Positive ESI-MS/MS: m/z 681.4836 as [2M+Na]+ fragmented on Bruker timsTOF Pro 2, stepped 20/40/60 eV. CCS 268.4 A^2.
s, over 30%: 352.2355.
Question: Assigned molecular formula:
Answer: C20H31N3O
Question: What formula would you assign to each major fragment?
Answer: 352.2355 C20H31N3NaO+
